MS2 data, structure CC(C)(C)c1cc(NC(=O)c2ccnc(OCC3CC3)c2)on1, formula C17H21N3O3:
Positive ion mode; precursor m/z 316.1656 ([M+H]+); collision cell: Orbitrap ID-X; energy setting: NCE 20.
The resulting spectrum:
55.0542 44 C4H7+
57.0699 12 C4H9+
82.0650 3 C5H8N+
84.0807 8 C5H10N+
121.0397 3 C6H5N2O+
122.0239 2 C6H4NO2+
122.0601 3 C7H8NO+
138.1278 20
139.0502 14 C6H7N2O2+
140.0343 3
179.0452 9
193.0972 12 C10H13N2O2+
206.0561 6 C9H8N3O3+
233.0921 3
262.1185 100 C13H16N3O3+
316.1657 78 C17H22N3O3+
